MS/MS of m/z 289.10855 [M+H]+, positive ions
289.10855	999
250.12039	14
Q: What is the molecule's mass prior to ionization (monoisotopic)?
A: 288.1011
Q: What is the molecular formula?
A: C17H12N4O
Q: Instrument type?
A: Orbitrap ID-X
Q: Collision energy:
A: 20% (normalized)
